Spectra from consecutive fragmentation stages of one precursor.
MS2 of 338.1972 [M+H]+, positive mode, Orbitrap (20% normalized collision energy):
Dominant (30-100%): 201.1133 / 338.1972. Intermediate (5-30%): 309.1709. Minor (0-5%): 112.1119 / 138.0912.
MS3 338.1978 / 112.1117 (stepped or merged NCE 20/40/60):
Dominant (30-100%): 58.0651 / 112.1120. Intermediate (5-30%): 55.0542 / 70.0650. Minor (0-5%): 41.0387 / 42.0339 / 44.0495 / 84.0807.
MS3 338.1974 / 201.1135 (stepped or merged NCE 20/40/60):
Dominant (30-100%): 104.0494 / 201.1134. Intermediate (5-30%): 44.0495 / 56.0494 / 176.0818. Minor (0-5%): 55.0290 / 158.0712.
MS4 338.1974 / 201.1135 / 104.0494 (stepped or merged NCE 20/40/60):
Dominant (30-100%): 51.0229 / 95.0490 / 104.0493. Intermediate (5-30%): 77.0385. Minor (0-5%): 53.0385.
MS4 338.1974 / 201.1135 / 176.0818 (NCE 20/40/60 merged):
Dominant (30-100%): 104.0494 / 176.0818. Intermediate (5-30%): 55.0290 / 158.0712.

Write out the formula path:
C19H24N5O+, minus C12H10N4O gives C7H14N+
C19H24N5O+, minus C8H11NO gives C11H13N4+, minus C4H7N3 gives C7H6N+
Candidate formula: C19H23N5O
Deduced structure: C1CNCCC12CC2C(=O)N1CCn2c(nnc2-c2ccccc2)C1
